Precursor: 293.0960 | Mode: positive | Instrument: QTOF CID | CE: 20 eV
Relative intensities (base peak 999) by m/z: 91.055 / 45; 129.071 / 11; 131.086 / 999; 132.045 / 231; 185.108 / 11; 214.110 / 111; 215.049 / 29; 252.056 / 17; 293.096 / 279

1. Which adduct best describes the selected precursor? [M+H]+
2. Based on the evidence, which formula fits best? C14H16N2O3S
3. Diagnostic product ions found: 91.055 = benzyl/tropylium
4. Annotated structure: CS(=O)(=O)Cc1noc(C(c2ccccc2)C2CC2)n1
